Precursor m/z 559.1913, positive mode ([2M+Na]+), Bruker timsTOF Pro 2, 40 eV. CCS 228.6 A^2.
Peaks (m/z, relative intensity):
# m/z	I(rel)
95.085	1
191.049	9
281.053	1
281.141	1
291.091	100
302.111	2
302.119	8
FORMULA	C16H13FN2O
PRECURSOR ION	C32H26F2N4NaO2+
FRAGMENTS	291.091 C16H13FN2NaO+
SMILES	O=C(NCc1ccc(F)cc1)c1ccc2cc[nH]c2c1
NAME	N-[(4-fluorophenyl)methyl]-1H-indole-6-carboxamide
